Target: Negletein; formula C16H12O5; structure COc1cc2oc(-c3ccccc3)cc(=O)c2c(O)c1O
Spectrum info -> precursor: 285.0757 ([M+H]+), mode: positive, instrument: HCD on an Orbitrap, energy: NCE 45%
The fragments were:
[123.008, 4]
[168.005, 6]
[255.065, 7]
[270.053, 100]
[285.076, 38]
